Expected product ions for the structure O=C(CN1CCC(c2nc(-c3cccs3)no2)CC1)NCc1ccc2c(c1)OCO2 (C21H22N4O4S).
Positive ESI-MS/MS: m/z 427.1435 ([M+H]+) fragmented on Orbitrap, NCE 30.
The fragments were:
**big peaks [above 30% of base peak]** 135.044 [C8H7O2+] 248.085 [C12H14N3OS+]
**mid-size peaks [5-30%]** 303.134
**small peaks [below 5%]** 275.139 [C15H19N2O3+] 427.143 [C21H23N4O4S+]
